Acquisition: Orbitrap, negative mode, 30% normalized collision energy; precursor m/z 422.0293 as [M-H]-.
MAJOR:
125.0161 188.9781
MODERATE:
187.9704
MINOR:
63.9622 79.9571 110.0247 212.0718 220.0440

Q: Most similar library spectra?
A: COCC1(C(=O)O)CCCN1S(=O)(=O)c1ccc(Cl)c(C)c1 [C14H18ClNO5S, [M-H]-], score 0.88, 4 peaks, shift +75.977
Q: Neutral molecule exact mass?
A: 423.0366
Q: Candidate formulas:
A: C19H18ClNO4S2 (0.0 ppm), C16H10FN3O10 (+3.7 ppm), C18H7F2N7O2S (+3.7 ppm), C17H14F5NO2S2 (-4.8 ppm), C16H17Cl2F2N3O2S (-4.9 ppm); 132 CHNOPSFCl formulas within 5 ppm
Q: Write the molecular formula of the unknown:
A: C19H18ClNO4S2
Q: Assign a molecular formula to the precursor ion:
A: C19H17ClNO4S2-
Q: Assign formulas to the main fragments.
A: 220.0440 C11H10NO2S-; 188.9781 C7H6ClO2S-; 187.9704 C7H5ClO2S-; 125.0161 C7H6Cl-; 110.0247 C5H4NO2-; 79.9571 O3S-
Q: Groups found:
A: amide; sulfone; benzene ring; furan; thiophene; aryl chloride
Q: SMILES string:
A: O=C(NCCc1cccs1)c1ccc(CS(=O)(=O)Cc2ccccc2Cl)o1
